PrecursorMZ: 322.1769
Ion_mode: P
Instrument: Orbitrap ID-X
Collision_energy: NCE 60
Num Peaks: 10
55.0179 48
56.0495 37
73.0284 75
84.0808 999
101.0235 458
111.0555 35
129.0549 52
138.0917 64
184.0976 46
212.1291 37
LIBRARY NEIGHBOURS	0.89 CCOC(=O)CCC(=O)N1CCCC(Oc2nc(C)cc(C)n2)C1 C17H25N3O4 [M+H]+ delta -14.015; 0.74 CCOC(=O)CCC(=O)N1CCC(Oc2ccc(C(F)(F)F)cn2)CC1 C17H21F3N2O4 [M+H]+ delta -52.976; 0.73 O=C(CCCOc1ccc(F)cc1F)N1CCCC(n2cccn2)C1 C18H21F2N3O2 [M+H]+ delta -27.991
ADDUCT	[M+H]+
CANDIDATE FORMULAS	C16H29ClFNS (+0.9 ppm), C13H24FN3O5 (-1.2 ppm), C9H20F5N7 (-1.3 ppm), C17H19N7 (-1.8 ppm), C16H23N3O4 (+2.4 ppm); 11 CHNOPSFCl formulas within 5 ppm
FORMULA	C16H23N3O4
SMILES	Cc1nccc(OC2CCCN(C(=O)CCC(=O)OCC)C2)n1
